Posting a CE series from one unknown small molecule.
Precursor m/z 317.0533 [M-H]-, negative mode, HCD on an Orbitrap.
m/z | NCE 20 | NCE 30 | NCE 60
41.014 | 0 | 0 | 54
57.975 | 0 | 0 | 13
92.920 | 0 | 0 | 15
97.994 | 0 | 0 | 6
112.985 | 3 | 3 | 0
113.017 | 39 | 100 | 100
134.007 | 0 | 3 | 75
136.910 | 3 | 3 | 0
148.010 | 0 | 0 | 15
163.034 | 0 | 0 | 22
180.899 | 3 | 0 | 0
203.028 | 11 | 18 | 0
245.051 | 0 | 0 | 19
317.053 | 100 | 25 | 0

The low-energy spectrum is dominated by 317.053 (C14H13N4OS2-), the high-energy spectrum by 113.017 (C4H5N2S-).
1. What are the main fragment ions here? 203.028 C10H7N2OS-; 163.034 C8H7N2S-; 148.010 C7H4N2S-; 134.007 C7H4NS-; 113.017 C4H5N2S-
2. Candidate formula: C14H14N4OS2
3. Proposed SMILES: Cc1csc(NC(=O)CN(C)c2nc3ccccc3s2)n1
